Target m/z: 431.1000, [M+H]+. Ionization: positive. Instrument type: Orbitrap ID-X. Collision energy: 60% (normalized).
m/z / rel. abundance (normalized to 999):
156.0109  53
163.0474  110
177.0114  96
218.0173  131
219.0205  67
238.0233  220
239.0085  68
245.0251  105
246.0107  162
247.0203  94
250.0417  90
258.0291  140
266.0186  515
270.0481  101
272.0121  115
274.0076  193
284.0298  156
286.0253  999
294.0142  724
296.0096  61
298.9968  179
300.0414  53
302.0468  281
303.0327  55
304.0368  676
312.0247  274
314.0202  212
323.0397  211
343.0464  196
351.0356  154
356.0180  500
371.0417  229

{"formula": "C17H17F3N4O4S", "smiles": "Cc1[nH]nc(C(F)(F)F)c1Cc1sc2c(c1C(=O)O)c(=O)n(C)c(=O)n2C(C)C"}
